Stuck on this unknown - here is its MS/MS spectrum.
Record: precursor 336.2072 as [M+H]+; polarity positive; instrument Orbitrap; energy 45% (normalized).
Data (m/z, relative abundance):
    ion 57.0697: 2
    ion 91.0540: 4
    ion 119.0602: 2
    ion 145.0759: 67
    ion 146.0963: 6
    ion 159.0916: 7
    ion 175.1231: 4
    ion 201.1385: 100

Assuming [M+H]+, subtracting the adduct gives 336.2072 - 1.0073 = 335.1999 Da for the neutral.
11 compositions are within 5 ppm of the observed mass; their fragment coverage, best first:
C21H25N3O +0.5 ppm, 100%
C18H26FN3O2 -2.9 ppm, 100%
C8H24F3N9O2 -1.7 ppm, 57%
Equal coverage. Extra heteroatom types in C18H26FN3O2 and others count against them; C21H25N3O stands (+0.5 ppm, RDBE 11).
Observed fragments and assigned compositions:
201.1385 C13H17N2+, loss of C8H9NO
175.1231 C11H15N2+, loss of C10H11NO
159.0916 C10H11N2+, loss of C11H15NO
146.0963 C10H12N+, loss of C11H14N2O
145.0759 C9H9N2+, loss of C12H17NO
91.0540 C7H7+, loss of C14H19N3O; benzyl/tropylium
Hence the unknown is CC(C)Cn1c(C(C)NC(=O)Cc2ccccc2)nc2ccccc21, corresponding to C21H25N3O.
